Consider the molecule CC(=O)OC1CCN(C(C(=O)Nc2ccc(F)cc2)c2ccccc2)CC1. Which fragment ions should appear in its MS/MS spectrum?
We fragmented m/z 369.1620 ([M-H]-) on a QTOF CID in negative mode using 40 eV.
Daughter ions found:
MAJOR (30-100%): 110.0403 [C6H5FN-], 117.0344 [C8H5O-], 118.0665 [C8H8N-]
MODERATE (5-30%): 116.0495 [C8H6N-], 232.1345 [C14H18NO2-], 309.1420 [C19H18FN2O-], 310.1434
Collision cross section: 197.3
